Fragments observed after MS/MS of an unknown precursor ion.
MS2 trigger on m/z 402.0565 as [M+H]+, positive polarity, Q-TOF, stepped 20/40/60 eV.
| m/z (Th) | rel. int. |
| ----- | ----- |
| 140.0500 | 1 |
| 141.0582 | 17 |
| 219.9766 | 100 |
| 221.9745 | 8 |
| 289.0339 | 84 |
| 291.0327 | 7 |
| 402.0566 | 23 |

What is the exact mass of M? 401.0487. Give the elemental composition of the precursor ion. C17H17BrN5O2+. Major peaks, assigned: 289.0339 C14H14BrN2+; 219.9766 C10H7BrN+; 141.0582 C10H7N+. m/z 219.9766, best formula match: C10H7BrN+. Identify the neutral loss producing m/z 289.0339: C3H3N3O2. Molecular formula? C17H16BrN5O2. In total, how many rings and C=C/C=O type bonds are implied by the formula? 12. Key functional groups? amide; tertiary amine; benzene ring; pyridine; pyrrolidine; aryl bromide. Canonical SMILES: NC(=O)c1noc(C2CCCN2Cc2cc(Br)cc3cccnc23)n1. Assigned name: 5-{1-[(6-bromoquinolin-8-yl)methyl]pyrrolidin-2-yl}-1,2,4-oxadiazole-3-carboxamide.
